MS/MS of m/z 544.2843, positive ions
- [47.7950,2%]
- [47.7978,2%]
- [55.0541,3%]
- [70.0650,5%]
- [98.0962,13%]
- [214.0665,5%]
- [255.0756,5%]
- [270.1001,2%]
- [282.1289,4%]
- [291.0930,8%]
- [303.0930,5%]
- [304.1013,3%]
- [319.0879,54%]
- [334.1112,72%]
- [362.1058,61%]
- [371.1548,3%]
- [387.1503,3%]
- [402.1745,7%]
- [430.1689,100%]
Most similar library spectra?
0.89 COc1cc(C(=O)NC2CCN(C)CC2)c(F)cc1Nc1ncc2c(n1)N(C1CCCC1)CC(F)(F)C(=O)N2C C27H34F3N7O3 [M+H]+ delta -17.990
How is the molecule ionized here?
[M+H]+
Neutral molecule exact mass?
543.2769
Molecular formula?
C27H35F2N7O3
Fragment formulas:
430.1689 C21H22F2N5O3+, 402.1745 C20H22F2N5O2+, 362.1058 C16H14F2N5O3+, 334.1112 C15H14F2N5O2+, 304.1013 C14H12F2N5O+, 98.0962 C6H12N+, 70.0650 C4H8N+
Annotation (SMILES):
COc1cc(C(=O)NC2CCN(C)CC2)ccc1Nc1ncc2c(n1)N(C1CCCC1)CC(F)(F)C(=O)N2C
Instrument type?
Orbitrap ID-X
Which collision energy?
NCE 60
